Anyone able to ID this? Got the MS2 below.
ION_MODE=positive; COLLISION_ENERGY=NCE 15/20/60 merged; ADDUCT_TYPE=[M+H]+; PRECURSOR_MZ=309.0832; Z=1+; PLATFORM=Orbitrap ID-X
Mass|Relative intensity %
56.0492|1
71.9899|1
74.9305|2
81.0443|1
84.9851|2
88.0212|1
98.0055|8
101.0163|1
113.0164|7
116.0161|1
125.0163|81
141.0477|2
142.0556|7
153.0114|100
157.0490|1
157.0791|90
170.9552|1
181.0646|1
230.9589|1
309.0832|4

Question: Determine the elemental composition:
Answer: C13H16N4OS2
Question: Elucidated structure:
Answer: C(=O)(CSc1ncccn1)Nc1nc(C(C)(C)C)cs1
